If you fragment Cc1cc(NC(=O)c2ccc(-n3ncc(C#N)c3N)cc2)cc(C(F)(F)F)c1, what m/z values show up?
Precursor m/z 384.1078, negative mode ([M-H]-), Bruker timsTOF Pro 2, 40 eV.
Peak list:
```text
(384.110,33) = C19H13F3N5O-
(318.085,10)
(200.033,29) = C9H5F3NO-
(183.067,100) = C10H7N4-
(156.056,20) = C9H6N3-
(117.046,13)
(107.036,11) = C4H3N4-
(90.010,62) = C4N3-
```
